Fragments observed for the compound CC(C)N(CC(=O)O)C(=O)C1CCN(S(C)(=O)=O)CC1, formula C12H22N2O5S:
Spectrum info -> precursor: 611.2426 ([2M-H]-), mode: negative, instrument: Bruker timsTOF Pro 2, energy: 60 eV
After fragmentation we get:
116.072 100 C5H10NO2-
78.986 93 CH3O2S-
93.997 70 CH4NO2S-
154.124 27 C9H16NO-
243.116 21 C11H19N2O2S-
162.059 14 C6H12NO2S-
120.014 8 C3H6NO2S-
219.079 7
112.076 4 C6H10NO-
160.043 3 C6H10NO2S-
